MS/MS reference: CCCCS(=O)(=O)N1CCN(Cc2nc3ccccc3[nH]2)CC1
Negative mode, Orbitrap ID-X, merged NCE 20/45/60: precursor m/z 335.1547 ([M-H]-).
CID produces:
strong (>30%): 130.0535 [C8H6N2-] 215.1303 [C12H15N4-] 335.1543 [C16H23N4O2S-]
medium (5-30%): 63.9621 [O2S-] 79.9809 [H2NO2S-] 136.0436 [C4H10NO2S-] 172.0880 [C10H10N3-] 205.1017 [C8H17N2O2S-]
